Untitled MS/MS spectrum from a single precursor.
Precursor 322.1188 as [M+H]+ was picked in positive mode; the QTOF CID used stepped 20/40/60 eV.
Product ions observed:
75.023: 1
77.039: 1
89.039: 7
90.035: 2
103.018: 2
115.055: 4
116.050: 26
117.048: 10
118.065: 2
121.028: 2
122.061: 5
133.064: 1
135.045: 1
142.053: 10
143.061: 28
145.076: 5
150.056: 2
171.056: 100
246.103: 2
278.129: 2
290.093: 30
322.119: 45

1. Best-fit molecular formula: C18H15N3O3
2. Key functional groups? ester; amide; methoxy; benzene ring; pyrazole
3. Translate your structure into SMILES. COC(=O)c1ccc(NC(=O)c2ccc(-n3cccn3)cc2)cc1
4. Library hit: methyl 4-[4-(1H-pyrazol-1-yl)benzamido]benzoate
